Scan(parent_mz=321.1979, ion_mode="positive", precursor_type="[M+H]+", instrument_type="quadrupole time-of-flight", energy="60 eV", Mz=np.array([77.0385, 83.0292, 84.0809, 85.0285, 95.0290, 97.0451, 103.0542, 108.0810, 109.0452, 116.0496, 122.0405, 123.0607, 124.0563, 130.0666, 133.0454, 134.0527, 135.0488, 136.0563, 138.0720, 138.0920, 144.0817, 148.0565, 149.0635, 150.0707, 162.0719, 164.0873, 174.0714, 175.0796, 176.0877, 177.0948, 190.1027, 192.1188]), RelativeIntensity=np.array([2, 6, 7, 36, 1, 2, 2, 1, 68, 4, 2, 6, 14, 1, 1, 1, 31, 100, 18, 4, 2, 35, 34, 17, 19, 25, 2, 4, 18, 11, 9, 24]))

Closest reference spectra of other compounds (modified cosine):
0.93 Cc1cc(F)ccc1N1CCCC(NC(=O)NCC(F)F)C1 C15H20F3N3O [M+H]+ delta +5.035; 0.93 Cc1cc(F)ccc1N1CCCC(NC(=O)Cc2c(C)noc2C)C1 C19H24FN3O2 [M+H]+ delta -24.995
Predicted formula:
C18H25FN2O2
Annotate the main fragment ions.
192.1188 C12H15FN+; 164.0873 C10H11FN+; 149.0635 C9H8FN+; 148.0565 C9H7FN+; 136.0563 C8H7FN+; 135.0488 C8H6FN+; 109.0452 C7H6F+; 85.0285 C4H5O2+
Library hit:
2-ethoxy-N-[1-(4-fluoro-2-methylphenyl)piperidin-3-yl]cyclopropane-1-carboxamide
Connectivity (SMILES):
CCOC1CC1C(=O)NC1CCCN(c2ccc(F)cc2C)C1
